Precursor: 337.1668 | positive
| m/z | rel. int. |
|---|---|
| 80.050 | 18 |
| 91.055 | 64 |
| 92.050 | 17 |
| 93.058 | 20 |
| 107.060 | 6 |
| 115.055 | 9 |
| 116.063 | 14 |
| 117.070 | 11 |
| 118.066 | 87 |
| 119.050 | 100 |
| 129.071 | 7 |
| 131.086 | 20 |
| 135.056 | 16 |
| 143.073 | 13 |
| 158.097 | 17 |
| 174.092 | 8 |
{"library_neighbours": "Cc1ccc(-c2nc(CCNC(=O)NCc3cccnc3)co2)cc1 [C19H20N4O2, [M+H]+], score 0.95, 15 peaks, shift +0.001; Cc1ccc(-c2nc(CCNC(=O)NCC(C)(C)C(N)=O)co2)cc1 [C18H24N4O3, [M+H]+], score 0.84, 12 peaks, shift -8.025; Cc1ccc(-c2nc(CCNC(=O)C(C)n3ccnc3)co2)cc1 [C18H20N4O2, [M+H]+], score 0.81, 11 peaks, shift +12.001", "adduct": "[M+H]+", "candidate_formulas": "C19H20N4O2 (+2.7 ppm), C18H25ClN2O2 (-2.8 ppm), C14H21ClN8 (+5.2 ppm), C14H26FN2O4P (-5.6 ppm); 43 CHNOPSFCl formulas within 10 ppm", "formula": "C19H20N4O2", "fragments": "118.066 C8H8N+; 93.058 C6H7N+; 91.055 C7H7+", "smiles": "Cc1ccc(-c2nc(CCNC(=O)NCc3ccncc3)co2)cc1", "instrument": "Bruker timsTOF Pro 2", "collision_energy": "60 eV", "ccs": "179.3"}
